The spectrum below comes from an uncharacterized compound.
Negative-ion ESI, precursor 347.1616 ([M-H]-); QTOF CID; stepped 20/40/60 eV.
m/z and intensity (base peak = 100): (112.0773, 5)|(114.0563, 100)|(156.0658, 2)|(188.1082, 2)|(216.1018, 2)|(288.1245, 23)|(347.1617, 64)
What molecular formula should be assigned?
C18H24N2O5
Structure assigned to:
1-[3-acetamido-3-(2-ethoxyphenyl)propanoyl]pyrrolidine-2-carboxylic acid
Identify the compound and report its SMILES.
CCOc1ccccc1C(CC(=O)N1CCCC1C(=O)O)NC(C)=O
